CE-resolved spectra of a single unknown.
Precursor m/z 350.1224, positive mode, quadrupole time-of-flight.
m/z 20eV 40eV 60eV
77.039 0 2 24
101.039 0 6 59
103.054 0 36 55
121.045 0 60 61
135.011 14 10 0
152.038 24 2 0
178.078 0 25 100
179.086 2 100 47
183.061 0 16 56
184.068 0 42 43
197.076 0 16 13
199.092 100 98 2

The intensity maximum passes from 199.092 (C14H12F+) at low energy to 178.078 (C14H10+) at high energy.
{"adduct": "[M+H]+", "fragments": "199.092 C14H12F+; 197.076 C14H10F+; 179.086 C11H12FO+; 178.078 C14H10+; 152.038 C4H10NO3S+; 135.011 C4H7O3S+; 121.045 C8H6F+; 103.054 C8H7+", "formula": "C18H20FNO3S", "smiles": "CS(=O)(=O)CCC(=O)NC(Cc1ccccc1)c1ccccc1F"}
